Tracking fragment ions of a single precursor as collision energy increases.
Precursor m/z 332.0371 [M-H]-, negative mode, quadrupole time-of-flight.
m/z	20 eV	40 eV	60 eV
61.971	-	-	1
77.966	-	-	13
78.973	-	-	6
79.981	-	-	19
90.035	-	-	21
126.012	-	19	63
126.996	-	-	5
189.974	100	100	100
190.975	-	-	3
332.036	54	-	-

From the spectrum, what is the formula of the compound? C13H16ClNO5S. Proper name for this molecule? 4-[(3-chlorobenzenesulfonamido)methyl]oxane-4-carboxylic acid. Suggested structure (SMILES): O=C(O)C1(CNS(=O)(=O)c2cccc(Cl)c2)CCOCC1.
